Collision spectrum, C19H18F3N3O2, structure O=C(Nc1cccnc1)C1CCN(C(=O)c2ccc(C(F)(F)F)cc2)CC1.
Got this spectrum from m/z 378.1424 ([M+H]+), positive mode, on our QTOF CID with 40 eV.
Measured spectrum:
- Large: 173.0216 [C8H4F3O+]
- Medium: 95.0609; 145.0266 [C7H4F3+]; 256.0951 [C13H13F3NO+]
- Small: 202.0481 [C9H7F3NO+]
